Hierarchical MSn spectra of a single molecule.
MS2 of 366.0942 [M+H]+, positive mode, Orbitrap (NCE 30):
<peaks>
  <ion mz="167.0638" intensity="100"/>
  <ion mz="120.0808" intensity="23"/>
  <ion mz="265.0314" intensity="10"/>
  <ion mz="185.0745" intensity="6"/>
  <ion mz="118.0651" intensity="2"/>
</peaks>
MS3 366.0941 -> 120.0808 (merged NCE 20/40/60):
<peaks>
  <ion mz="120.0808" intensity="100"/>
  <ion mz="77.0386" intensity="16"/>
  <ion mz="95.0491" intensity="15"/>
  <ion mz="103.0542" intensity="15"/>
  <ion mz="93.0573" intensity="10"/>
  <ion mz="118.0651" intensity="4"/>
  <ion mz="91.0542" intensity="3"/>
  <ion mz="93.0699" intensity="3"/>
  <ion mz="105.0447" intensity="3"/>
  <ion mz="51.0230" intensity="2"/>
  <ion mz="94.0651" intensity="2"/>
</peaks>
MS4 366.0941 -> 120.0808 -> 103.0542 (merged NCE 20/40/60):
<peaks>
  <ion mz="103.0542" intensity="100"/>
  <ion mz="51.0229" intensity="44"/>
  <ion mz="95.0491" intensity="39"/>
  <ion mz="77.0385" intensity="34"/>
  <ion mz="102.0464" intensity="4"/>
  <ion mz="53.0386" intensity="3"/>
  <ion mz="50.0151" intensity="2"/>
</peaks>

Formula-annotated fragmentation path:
C16H20N3O3S2+ -(C8H10N2O3S2)-> C8H10N+ -(H3N)-> C8H7+
What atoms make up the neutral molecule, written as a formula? C16H19N3O3S2. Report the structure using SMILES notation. CCCc1nc(C)c(C(=O)NS(=O)(=O)N2CCc3ccccc32)s1.
